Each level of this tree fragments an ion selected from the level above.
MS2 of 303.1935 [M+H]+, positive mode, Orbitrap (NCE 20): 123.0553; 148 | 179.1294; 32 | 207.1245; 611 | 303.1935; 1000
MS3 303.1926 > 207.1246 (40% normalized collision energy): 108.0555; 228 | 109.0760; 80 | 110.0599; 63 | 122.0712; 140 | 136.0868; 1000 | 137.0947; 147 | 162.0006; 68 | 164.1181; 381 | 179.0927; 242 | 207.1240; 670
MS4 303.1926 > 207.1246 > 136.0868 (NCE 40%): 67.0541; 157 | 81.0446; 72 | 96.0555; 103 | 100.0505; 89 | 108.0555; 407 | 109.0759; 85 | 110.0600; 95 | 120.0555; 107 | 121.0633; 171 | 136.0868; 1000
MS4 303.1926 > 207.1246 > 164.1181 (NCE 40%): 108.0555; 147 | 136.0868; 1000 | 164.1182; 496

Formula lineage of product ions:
C15H23N6O+ -(C5H8N2)-> C10H15N4O+ -(C3H5NO)-> C7H10N3+
C15H23N6O+ -(C5H8N2)-> C10H15N4O+ -(CHNO)-> C9H14N3+
formula	C15H22N6O
name	1-(1-ETHYL-1H-PYRAZOLE-5-CARBONYL)-4-(4-ETHYL-4H-1,2,4-TRIAZOL-3-YL)PIPERIDINE
smiles	CCn1cnnc1C1CCN(C(=O)c2ccnn2CC)CC1
